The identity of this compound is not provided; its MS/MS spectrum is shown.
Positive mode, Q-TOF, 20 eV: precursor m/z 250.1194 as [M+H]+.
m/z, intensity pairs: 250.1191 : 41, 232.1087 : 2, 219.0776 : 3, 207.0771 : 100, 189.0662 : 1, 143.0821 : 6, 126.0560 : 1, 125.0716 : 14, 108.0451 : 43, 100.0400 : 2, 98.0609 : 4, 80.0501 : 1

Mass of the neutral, [M+H]+ basis: 250.1194 - 1.0073 = 249.1121 Da
A 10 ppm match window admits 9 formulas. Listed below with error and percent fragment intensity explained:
C9H16FN3O4 -1.4 ppm, 18%
C12H15N3O3 +3.1 ppm, 100%
C10H17F2N3S +4.0 ppm, 59%
C7H16ClN7O +6.6 ppm, 71%
C7H15F4N3O2 +8.4 ppm, 60%
C12H15N3O3 accounts for m/z 100.0400 as C4H6NO2+, something the runner-up C7H16ClN7O cannot do.
On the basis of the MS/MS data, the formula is C12H15N3O3 (+3.1 ppm; 7 rings and double bonds).
Can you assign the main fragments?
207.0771 C10H11N2O3+, loss of C2H5N
143.0821 C6H11N2O2+, loss of C6H5NO
125.0716 C6H9N2O+, loss of C6H7NO2
108.0451 C6H6NO+, loss of C6H10N2O2
98.0609 C5H8NO+, loss of C7H8N2O2
Fragments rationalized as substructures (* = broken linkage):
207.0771 *C(=O)CC(*)C(=O)NCc1ncccc1O
143.0821 *NC(=O)C1CC(=O)N(C)C1
125.0716 *NCc1ncccc1O
108.0451 *Cc1ncccc1O
Formula C12H15N3O3 - structure CN1CC(C(=O)NCc2ncccc2O)CC1=O.
